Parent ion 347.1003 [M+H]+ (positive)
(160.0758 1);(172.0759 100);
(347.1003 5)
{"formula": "C18H13F3N2O2", "fragments": "172.0759 C11H10NO+", "groups": "amide, benzene ring, pyridine, aryl fluoride", "smiles": "Cn1c(=O)c(CNC(=O)c2ccc(F)c(F)c2F)cc2ccccc21", "name": "2,3,4-trifluoro-N-[(1-methyl-2-oxo-1,2-dihydroquinolin-3-yl)methyl]benzamide", "instrument": "Orbitrap ID-X", "collision_energy": "20% (normalized)"}
